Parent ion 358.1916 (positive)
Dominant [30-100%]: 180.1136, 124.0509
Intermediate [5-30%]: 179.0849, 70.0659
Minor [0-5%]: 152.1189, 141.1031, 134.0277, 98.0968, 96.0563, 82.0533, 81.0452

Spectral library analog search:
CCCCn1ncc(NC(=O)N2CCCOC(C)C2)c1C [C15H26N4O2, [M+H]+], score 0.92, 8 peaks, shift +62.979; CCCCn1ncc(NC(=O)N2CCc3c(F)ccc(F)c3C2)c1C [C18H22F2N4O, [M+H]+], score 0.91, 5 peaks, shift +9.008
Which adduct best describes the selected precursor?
[M+H]+
Monoisotopic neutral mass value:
357.1835
Molecular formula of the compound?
C15H27N5O3S
Note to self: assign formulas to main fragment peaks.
180.1136 C9H14N3O+, 124.0509 C5H6N3O+, 70.0659 C4H8N+
Resolved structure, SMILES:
C(=O)(Nc1cnn(CCCC)c1C)N1CCC(S(=O)(=O)NCC)C1
Instrument:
Bruker timsTOF Pro 2
Which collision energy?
40 eV
Collision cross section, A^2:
189.8
